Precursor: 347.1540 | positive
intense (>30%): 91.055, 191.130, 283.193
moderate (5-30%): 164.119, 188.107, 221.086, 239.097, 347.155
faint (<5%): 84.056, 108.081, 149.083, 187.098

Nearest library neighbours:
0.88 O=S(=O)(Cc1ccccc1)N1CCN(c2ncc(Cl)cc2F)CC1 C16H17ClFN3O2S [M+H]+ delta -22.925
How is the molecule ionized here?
[M+H]+
What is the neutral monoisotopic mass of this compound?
346.1463
Possible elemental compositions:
C17H22N4O2S (+1.1 ppm), C14H29ClFO4P (-2.5 ppm), C15H27N2O3PS (-3.7 ppm), C16H27ClN2O2S (-4.2 ppm), C12H20ClFN8O (+10.0 ppm); 68 CHNOPSFCl formulas within 10 ppm
Which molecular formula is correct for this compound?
C17H22N4O2S
Which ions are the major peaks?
221.086 C10H13N4S+, 191.130 C10H15N4+, 91.055 C7H7+
Q: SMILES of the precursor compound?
Cc1n[nH]c(C2CN(S(=O)(=O)Cc3ccccc3)CC2C2CC2)n1
Best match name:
5-[(3S,4S)-4-cyclopropyl-1-phenylmethanesulfonylpyrrolidin-3-yl]-3-methyl-1H-1,2,4-triazole
Instrument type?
Bruker timsTOF Pro 2
CE:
20/40/60 eV combined
CCS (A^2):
180.8
